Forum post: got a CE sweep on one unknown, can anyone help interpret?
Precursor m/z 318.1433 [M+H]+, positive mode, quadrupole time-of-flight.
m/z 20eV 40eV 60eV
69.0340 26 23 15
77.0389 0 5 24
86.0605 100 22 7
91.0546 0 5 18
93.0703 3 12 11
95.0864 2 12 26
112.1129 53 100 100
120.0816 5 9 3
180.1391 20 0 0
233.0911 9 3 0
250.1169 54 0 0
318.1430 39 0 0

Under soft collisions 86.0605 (C4H8NO+) leads; under hard collisions 112.1129 (C7H14N+) leads.
Fragments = 250.1169 C10H15F3N3O+; 112.1129 C7H14N+; 95.0864 C7H11+; 93.0703 C7H9+; 91.0546 C7H7+; 86.0605 C4H8NO+; 69.0340 C4H5O+
Formula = C14H18F3N3O2
Smiles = C1CC1C(=O)NC1(c2noc(C(F)(F)F)n2)CCCCCC1
